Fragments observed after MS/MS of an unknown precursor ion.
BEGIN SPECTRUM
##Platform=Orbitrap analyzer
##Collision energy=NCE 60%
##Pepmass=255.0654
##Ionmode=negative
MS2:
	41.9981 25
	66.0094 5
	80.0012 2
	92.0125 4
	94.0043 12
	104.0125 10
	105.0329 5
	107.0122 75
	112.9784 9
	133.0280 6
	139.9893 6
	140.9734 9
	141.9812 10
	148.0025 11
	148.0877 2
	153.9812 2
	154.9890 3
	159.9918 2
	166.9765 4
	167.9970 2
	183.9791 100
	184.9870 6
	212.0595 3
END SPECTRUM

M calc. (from [M-H]-): 255.0654 + 1.0073 = 256.0727 Da
Of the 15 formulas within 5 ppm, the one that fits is C10H13ClN4O2 (-0.1 ppm, RDBE 6).
Fragment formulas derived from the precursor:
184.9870 C5H2ClN4O2-, loss of C5H10
183.9791 C5HClN4O2-, loss of C5H11
148.0025 C5N4O2-, loss of C5H12Cl
104.0125 C4N4-, loss of C6H12ClO2
41.9981 CNO-, loss of C9H12ClN3O; cyanate
Q: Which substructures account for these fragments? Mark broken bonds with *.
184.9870 *n1c(=O)[nH]c(=O)c2[nH]c(Cl)nc21
183.9791 *n1c(=O)[nH]c(=O)c2[nH]c(Cl)nc21
148.0025 *c1nc2c([nH]1)c(=O)[nH]c(=O)n2*
Final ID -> CCCCCn1c(=O)[nH]c(=O)c2[nH]c(Cl)nc21 | C10H13ClN4O2
